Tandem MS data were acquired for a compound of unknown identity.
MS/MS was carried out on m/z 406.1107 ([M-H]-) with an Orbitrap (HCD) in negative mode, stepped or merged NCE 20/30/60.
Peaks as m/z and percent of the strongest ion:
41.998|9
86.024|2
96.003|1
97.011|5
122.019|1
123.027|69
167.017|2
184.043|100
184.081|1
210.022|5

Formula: C23H21NO4S
Smiles: O=C(O)CC(Cc1cccs1)NC(=O)OCC1c2ccccc2-c2ccccc21
